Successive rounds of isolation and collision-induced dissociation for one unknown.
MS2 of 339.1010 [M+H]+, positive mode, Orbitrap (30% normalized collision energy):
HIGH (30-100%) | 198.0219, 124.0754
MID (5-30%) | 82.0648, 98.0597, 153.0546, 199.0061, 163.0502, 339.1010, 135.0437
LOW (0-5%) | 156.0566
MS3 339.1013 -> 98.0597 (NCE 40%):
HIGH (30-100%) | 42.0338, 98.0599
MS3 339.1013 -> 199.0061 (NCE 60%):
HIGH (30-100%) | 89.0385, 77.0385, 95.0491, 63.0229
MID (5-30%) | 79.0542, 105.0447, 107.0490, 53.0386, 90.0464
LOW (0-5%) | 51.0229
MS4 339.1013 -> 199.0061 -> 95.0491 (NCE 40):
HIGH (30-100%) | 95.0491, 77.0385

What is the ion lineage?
C15H19N2O5S+ -(C10H11NO4S)-> C5H8NO+
C15H19N2O5S+ -(C7H12N2O)-> C8H7O4S+ -(C2O3S)-> C6H7O+
FORMULA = C15H18N2O5S
SMILES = Cc1cc(C(=O)O)ccc1S(=O)(=O)NC(C)c1c(C)noc1C
